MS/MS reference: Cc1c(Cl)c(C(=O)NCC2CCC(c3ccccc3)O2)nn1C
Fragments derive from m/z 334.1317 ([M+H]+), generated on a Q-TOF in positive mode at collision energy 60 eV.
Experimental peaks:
High (over 30%): m/z 157.0169 [C6H6ClN2O+] / 128.0630 [C10H8+]
Mid (5 to 30%): m/z 115.0549 [C9H7+] / 91.0553 [C7H7+] / 127.0550 [C10H7+] / 117.0709 [C9H9+] / 87.9955
Low (up to 5%): m/z 141.0702 [C11H9+]
Collision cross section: 177.1
